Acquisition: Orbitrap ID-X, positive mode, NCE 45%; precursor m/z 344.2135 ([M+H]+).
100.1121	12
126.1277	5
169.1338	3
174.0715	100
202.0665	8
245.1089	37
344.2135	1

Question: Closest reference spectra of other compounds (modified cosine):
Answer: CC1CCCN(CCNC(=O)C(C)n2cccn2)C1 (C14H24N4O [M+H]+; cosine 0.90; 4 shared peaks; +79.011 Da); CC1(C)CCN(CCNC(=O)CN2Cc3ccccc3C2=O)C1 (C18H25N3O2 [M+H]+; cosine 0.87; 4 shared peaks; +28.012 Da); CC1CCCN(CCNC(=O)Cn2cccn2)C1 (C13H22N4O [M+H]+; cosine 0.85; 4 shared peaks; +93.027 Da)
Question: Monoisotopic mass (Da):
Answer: 343.2060
Question: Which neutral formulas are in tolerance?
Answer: C12H28ClF2N7 (-0.2 ppm), C20H26FN3O (+0.7 ppm), C11H29N5O7 (-1.4 ppm), C19H31ClFNO (-4.7 ppm); 12 CHNOPSFCl formulas within 5 ppm
Question: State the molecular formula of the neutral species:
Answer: C20H26FN3O
Question: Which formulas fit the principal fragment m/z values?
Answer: 245.1089 C14H14FN2O+; 174.0715 C11H9FN+; 100.1121 C6H14N+
Question: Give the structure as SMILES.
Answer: CC1CCCCN1CCNC(=O)Cc1cccn1-c1ccc(F)cc1
Question: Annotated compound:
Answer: 2-[1-(4-FLUOROPHENYL)-1H-PYRROL-2-YL]-N-[2-(2-METHYLPIPERIDIN-1-YL)ETHYL]ACETAMIDE
